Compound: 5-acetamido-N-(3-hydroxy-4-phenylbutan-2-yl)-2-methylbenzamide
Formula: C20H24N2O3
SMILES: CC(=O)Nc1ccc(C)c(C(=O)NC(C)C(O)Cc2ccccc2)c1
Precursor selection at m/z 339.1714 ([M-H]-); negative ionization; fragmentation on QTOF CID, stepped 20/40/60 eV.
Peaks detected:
m/z:
91.0552; 98.0247; 106.0662; 148.0767; 205.0988; 247.1092; 279.1505; 321.1617; 339.1731
Intensity:
0.04; 0.03; 0.03; 0.09; 0.12; 1.00; 0.03; 0.28; 0.11
ion:
C7H7-; C4H4NO2-; C7H8N-; C9H10NO-; C11H13N2O2-; C13H15N2O3-; C18H19N2O-; C20H21N2O2-; C20H23N2O3-
CCS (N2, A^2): 186.1
